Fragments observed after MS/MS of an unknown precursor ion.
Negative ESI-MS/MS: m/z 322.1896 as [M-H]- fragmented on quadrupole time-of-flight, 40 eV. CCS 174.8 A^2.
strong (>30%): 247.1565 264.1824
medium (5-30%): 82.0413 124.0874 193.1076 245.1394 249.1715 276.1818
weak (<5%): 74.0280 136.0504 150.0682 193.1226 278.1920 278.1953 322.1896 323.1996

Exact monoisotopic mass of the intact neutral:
323.1957
Which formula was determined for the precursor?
C15H24N5O3-
Annotate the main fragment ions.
264.1824 C13H22N5O-; 247.1565 C13H19N4O-; 82.0413 C3H4N3-
Which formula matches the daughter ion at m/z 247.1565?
C13H19N4O-
Neutral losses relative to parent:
C2H5NO2 (glycine) to 247.1565
Formula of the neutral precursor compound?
C15H25N5O3
Double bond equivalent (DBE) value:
6
What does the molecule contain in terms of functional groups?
carboxylic acid, secondary amine, tertiary amine, pyrrolidine, pyrazole
Structure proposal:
CCCn1[nH]ccc1=NC(=O)CN1CCC(C)(NCC(=O)O)C1
